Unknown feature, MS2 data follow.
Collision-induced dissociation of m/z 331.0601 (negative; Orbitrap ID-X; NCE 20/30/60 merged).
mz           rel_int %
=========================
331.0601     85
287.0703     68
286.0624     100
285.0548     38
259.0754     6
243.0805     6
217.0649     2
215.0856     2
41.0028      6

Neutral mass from [M-H]-: 331.0601 + 1.0073 = 332.0674 Da.
Candidates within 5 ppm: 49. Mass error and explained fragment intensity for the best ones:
C10H10F2N6O5 -2.1 ppm, 100%
C12H13F5O5 -2.8 ppm, 100%
C20H12O5 -3.3 ppm, 100%
Equal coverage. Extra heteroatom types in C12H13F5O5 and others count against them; C20H12O5 stands (-3.3 ppm, RDBE 15).
The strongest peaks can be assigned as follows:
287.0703 C19H11O3-, loss of carbon dioxide (CO2)
286.0624 C19H10O3-, loss of CHO2
285.0548 C19H9O3-, loss of formic acid (or H2O + CO) (CH2O2)
259.0754 C18H11O2-, loss of C2O3
243.0805 C18H11O-, loss of C2O4
41.0028 C2HO-, loss of C18H10O4
Which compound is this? fluorescein, C20H12O5, SMILES O=C1OC2(c3ccc(O)cc3Oc3cc(O)ccc32)c2ccccc21.
So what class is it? Organoheterocyclic compounds > Benzopyrans > 1-benzopyrans
